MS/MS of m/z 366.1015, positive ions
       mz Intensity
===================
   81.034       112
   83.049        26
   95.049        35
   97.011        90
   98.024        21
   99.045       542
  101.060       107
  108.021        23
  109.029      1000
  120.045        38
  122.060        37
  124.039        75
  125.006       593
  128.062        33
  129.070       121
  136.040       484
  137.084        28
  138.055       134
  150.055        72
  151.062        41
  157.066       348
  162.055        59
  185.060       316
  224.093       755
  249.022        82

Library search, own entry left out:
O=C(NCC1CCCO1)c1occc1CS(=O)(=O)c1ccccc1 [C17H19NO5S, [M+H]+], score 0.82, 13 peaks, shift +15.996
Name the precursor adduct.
[M+H]+
Which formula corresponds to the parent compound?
C17H19NO6S
Molecular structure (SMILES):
c1coc(C(=O)NCC2COCCO2)c1CS(=O)(=O)c1ccccc1
MS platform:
Bruker timsTOF Pro 2
Collision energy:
40 eV
CCS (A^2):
184.2
